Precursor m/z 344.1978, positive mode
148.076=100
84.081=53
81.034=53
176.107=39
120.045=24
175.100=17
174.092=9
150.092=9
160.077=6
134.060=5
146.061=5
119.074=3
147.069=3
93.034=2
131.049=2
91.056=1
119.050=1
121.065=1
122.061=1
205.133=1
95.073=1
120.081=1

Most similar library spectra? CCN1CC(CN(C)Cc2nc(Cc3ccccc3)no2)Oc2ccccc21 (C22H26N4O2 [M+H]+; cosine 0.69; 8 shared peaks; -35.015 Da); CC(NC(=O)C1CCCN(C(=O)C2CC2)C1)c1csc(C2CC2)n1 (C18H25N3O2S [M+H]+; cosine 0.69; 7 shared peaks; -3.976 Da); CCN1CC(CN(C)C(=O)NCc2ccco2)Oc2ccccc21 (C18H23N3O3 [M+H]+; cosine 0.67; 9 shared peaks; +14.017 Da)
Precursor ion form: [M+H]+
Assigned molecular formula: C19H25N3O3
Assign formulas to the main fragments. 176.107 C11H14NO+; 175.100 C11H13NO+; 174.092 C11H12NO+; 150.092 C9H12NO+; 148.076 C9H10NO+; 120.045 C7H6NO+; 84.081 C5H10N+; 81.034 C5H5O+
Proposed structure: CCN1CC(CN(C)CC(=O)NCc2ccco2)Oc2ccccc21
MS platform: Bruker timsTOF Pro 2
Collision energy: 40 eV
CCS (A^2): 179.4
